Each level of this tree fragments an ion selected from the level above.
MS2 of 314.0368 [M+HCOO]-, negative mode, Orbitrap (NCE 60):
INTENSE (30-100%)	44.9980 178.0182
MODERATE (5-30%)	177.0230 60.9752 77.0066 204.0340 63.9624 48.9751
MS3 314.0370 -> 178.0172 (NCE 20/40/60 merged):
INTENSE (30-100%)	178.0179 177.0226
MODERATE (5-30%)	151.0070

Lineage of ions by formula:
C12H13ClN3O3S- -(C4H8O3S)-> C8H5ClN3-
Elemental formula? C11H12ClN3OS
What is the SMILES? C[S+]([O-])CCNc1ccc2cc(Cl)cnc2n1
